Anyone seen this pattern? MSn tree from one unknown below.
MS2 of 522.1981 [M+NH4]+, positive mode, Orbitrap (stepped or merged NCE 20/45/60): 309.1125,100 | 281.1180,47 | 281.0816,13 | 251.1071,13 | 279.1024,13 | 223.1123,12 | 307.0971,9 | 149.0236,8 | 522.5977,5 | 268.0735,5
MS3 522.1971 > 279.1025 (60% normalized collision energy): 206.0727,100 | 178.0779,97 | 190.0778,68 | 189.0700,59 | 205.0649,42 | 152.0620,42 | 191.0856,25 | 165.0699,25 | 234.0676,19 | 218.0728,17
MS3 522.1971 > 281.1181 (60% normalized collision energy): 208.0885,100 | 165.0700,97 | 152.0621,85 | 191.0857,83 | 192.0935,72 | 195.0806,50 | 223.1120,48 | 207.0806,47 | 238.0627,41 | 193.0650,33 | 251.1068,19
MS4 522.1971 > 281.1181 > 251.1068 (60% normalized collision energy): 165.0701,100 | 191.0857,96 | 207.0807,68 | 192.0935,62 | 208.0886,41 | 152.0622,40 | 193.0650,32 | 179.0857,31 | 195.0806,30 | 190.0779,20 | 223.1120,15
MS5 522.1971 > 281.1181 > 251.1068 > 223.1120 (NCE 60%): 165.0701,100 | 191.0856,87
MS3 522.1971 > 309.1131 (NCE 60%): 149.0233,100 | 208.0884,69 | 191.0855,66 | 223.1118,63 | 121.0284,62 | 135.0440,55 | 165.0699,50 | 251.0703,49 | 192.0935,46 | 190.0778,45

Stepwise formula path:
C25H32NO11+ -(C7H17NO8)-> C18H15O3+
C25H32NO11+ -(C7H15NO8)-> C18H17O3+ -(CH2O)-> C17H15O2+ -(CO)-> C16H15O+
C25H32NO11+ -(C6H15NO7)-> C19H17O4+
{"formula": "C25H28O11", "class": "Phenylpropanoids and polyketides > 2-arylbenzofuran flavonoids", "np_class": "Shikimates and Phenylpropanoids; Lignans", "smiles": "COc1cc(C(O)CCOC2OC(CO)C(O)C(O)C2O)cc2cc(-c3ccc4c(c3)OCO4)oc12"}
